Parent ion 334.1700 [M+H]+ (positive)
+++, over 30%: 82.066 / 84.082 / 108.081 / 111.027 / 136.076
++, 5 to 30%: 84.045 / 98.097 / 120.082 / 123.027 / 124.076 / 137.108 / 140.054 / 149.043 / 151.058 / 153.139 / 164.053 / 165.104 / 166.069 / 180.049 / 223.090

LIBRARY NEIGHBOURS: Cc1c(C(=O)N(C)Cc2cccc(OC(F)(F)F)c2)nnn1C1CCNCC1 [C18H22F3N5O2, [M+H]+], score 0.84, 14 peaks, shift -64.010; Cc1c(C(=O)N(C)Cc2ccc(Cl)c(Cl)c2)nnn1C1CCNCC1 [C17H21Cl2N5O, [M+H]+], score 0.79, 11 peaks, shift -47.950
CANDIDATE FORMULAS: C16H23N5OS (+1.2 ppm), C14H25FN3O3P (+2.9 ppm), C18H21F2N3O (-7.6 ppm), C13H27N5OS2 (-8.9 ppm); 34 CHNOPSFCl formulas within 10 ppm
FORMULA: C16H23N5OS
PRECURSOR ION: C16H24N5OS+
FRAGMENTS: 140.054 C7H10NS+; 111.027 C6H7S+; 84.082 C5H10N+; 84.045 C4H6NO+; 82.066 C5H8N+
DIAGNOSTIC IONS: 84.082 = tetrahydropyridinium (piperidine type)
NAME: N,5-dimethyl-1-(piperidin-4-yl)-N-[2-(thiophen-2-yl)ethyl]-1H-1,2,3-triazole-4-carboxamide
SMILES: Cc1c(C(=O)N(C)CCc2cccs2)nnn1C1CCNCC1
INSTRUMENT: Bruker timsTOF Pro 2
COLLISION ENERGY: 40 eV
CCS: 180.6
